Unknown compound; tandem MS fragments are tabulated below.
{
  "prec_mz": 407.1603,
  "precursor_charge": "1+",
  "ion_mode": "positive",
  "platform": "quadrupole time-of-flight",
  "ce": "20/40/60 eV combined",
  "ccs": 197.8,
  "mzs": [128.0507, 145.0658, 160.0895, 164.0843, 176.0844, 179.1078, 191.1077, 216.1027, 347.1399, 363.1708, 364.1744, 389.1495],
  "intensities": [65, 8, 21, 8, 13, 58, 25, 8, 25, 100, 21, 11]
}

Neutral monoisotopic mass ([M+H]+): 407.1603 - 1.0073 = 406.1530 Da
Accurate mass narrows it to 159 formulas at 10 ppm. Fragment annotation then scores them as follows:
C23H22N2O5 +0.4 ppm, 94%
C16H22N8O3S -1.3 ppm, 94%
C13H20F2N8O5 +1.4 ppm, 94%
Coverage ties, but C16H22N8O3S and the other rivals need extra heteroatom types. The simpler C23H22N2O5 is right (+0.4 ppm; RDBE 14).
Observed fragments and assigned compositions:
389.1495 C23H21N2O4+, loss of water (H2O)
363.1708 C22H23N2O3+, loss of carbon dioxide (CO2)
347.1399 C21H19N2O3+, loss of acetic acid (C2H4O2)
191.1077 C12H15O2+, loss of C11H8N2O3
179.1078 C11H15O2+, loss of C12H8N2O3
176.0844 C11H12O2+, loss of C12H11N2O3
160.0895 C11H12O+, loss of C12H11N2O4
145.0658 C10H9O+, loss of C13H14N2O4
128.0507 C9H6N+, loss of C14H17NO5
Substructures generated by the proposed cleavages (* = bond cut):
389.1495 *C(=O)CC1c2cc(OC)c(OC)cc2CCN1C(=O)c1ccc2ccccc2n1
363.1708 *CC1c2cc(OC)c(OC)cc2CCN1C(=O)c1ccc2ccccc2n1
347.1399 *C1c2cc(OC)c(OC)cc2CCN1C(=O)c1ccc2ccccc2n1
128.0507 *c1ccc2ccccc2n1
This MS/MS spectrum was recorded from COc1cc2c(cc1OC)C(CC(=O)O)N(C(=O)c1ccc3ccccc3n1)CC2, which has the formula C23H22N2O5.
